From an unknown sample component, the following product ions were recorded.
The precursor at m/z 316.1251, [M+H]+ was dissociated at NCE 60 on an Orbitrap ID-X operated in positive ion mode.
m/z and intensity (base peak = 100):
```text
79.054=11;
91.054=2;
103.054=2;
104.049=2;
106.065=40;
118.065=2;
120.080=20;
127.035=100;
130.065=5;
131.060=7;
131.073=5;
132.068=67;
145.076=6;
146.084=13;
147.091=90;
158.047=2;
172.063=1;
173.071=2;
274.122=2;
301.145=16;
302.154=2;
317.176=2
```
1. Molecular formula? C17H15F2N3O
2. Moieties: urea, benzene ring, indole, aryl fluoride
3. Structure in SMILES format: Cn1cc(NC(=O)NCc2c(F)cccc2F)c2ccccc21
